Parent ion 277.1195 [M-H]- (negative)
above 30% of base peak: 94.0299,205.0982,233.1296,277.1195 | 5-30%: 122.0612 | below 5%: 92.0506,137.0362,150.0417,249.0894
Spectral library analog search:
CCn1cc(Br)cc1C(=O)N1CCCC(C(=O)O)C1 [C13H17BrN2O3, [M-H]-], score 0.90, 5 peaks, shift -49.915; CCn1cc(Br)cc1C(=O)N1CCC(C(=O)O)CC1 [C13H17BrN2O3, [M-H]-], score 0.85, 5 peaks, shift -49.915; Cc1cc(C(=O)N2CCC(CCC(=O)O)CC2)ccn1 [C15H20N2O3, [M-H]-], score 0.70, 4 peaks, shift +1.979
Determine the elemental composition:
C14H18N2O4
Formula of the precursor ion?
C14H17N2O4-
Losses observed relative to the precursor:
CO2 (carbon dioxide) to 233.1296
Structure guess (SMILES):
CCOc1ncccc1C(=O)N1CCCC(C(=O)O)C1
Which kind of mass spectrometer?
Bruker timsTOF Pro 2
Collision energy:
stepped 20/40/60 eV
Collision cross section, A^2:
167.9
